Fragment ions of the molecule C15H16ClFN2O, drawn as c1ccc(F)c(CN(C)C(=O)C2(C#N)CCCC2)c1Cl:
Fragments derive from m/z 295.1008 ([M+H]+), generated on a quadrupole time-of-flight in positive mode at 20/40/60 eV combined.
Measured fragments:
High [30-100%]: m/z 143.0063 [C7H5ClF+]
Mid [5-30%]: m/z 107.0292 [C7H4F+] 108.0369 [C7H5F+] 295.1011 [C15H17ClFN2O+]
Low [0-5%]: m/z 83.0290 116.9907 165.1027 [C9H13N2O+]
